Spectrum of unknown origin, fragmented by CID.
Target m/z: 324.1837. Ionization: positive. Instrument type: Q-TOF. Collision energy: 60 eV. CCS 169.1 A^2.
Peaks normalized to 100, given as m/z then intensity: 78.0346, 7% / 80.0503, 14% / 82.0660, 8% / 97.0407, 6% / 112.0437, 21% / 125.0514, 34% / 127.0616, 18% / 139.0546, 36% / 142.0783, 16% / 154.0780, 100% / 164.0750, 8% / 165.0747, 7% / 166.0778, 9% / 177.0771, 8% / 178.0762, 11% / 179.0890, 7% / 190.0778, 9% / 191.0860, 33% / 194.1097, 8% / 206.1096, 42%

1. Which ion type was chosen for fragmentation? [M+H]+
2. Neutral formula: C15H22FN5O2
3. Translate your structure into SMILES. CCc1ncnc(N2CCC3C(C2)NC(=O)N3CCOC)c1F
